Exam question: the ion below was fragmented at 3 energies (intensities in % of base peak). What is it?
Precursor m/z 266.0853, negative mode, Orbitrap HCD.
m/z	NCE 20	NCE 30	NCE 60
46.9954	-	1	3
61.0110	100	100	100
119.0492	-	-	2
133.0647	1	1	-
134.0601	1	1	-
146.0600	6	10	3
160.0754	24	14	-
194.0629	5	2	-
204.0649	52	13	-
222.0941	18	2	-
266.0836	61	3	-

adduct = [M-H]-
formula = C13H17NO3S
smiles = C(CSCC)C(NC(=O)c1ccccc1)C(=O)O
